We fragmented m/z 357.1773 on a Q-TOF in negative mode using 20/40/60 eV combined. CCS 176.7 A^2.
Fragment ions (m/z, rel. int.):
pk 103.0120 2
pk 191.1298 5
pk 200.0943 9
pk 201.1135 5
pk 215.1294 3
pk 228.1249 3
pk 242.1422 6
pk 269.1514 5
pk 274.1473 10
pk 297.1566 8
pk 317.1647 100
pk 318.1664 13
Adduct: [M-H]-
Neutral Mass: 358.1841
Precursor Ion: C14H20F3N8-
Fragments: 317.1647 C14H18FN8-; 297.1566 C14H17N8-; 191.1298 C10H15N4-
Formula: C14H21F3N8
Rdbe: 7
Groups: tertiary amine, piperidine, trifluoromethyl
Smiles: CC(C)c1nc(C2CCCCN2Cc2nnnn2CC(F)(F)F)n[nH]1
